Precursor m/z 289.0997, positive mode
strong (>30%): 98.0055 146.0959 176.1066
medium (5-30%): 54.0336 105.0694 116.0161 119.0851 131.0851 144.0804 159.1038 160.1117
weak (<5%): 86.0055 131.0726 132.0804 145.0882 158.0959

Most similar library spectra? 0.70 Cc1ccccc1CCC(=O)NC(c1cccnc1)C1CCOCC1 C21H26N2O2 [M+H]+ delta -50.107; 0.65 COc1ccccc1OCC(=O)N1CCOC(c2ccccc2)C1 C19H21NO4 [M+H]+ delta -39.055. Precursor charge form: [M+H]+. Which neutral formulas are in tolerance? C12H14F2N2O4 (+0.9 ppm), C14H18ClFO3 (-1.5 ppm), C15H16N2O2S (-2.9 ppm); 21 CHNOPSFCl formulas within 5 ppm. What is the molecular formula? C15H16N2O2S. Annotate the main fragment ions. 176.1066 C11H14NO+; 160.1117 C11H14N+; 159.1038 C11H13N+; 146.0959 C10H12N+; 131.0851 C10H11+; 119.0851 C9H11+; 105.0694 C8H9+; 98.0055 C4H4NS+. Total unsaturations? 9. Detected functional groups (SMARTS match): carboxylic acid, tertiary amine, benzene ring, thiazole. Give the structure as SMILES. c1ccc2c(c1C)CCN(Cc1nccs1)C2C(=O)O. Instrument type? Orbitrap ID-X. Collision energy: NCE 60.
